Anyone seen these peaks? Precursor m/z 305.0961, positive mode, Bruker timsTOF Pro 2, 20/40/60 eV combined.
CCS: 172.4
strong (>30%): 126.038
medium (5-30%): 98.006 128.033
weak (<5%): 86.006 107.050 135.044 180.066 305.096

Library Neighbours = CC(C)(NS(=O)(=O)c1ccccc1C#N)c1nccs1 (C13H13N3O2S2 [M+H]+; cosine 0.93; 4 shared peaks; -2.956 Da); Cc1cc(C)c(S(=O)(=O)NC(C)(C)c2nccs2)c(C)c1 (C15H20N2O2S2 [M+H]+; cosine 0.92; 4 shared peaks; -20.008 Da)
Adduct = [M+H]+
Neutral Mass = 304.0882
Formula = C15H16N2O3S
Fragments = 135.044 C8H7O2+; 126.038 C6H8NS+; 86.006 C3H4NS+
Smiles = CC(C)(NC(=O)Cc1ccc(C(=O)O)cc1)c1nccs1
